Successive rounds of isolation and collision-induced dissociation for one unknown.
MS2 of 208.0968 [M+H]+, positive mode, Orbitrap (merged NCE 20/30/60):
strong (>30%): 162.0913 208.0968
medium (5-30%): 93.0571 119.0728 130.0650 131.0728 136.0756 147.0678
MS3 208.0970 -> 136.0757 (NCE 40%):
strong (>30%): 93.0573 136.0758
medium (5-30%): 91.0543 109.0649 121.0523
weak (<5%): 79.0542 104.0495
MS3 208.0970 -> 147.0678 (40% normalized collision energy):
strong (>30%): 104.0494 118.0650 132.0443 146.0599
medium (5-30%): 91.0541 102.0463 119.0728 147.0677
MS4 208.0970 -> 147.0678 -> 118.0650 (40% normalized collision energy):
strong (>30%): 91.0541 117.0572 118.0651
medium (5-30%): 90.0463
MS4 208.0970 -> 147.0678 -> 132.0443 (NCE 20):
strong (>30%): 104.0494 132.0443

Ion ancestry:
C11H14NO3+ -(C3H4O2)-> C8H10NO+
C11H14NO3+ -(C2H5O2)-> C9H9NO+ -(CHO)-> C8H8N+
C11H14NO3+ -(C2H5O2)-> C9H9NO+ -(CH3)-> C8H6NO+
{"formula": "C11H13NO3", "smiles": "COc1ccc2c(c1)NC(C(=O)O)CC2"}
